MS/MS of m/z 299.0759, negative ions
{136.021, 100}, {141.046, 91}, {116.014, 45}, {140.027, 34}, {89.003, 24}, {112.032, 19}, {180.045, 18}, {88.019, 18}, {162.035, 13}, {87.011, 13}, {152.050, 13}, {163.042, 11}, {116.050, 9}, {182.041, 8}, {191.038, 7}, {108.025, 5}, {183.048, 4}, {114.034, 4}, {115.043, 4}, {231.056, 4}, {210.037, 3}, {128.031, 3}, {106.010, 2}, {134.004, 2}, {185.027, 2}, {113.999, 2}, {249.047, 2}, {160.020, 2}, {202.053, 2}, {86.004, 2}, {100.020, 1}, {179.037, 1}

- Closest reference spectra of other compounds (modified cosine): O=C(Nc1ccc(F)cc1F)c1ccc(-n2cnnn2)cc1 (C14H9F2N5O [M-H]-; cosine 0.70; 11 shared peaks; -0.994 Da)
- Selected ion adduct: [M-H]-
- Neutral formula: C15H10F2N4O
- Formula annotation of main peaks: 136.021 C7H3FNO-, 116.014 C7H2NO-, 88.019 C6H2N-
- Degrees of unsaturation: 12
- Candidate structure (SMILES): O=C(Nc1ccc(F)cc1F)c1cccc(-n2ccnn2)c1
- Instrument: Bruker timsTOF Pro 2
- CE: 60 eV
- CCS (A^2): 166.2
